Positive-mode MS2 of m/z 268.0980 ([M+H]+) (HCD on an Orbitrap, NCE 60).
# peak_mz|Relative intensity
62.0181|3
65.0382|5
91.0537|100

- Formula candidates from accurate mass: C13H14FNO4 (+0.1 ppm), C11H16F3NOS (+1.0 ppm), C9H13N7OS (+1.9 ppm), C16H13NO3 (+4.4 ppm); 12 CHNOPSFCl formulas within 5 ppm
- what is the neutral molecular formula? C13H14FNO4
- Annotated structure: O=C(O)C1CC(F)CN1C(=O)OCc1ccccc1
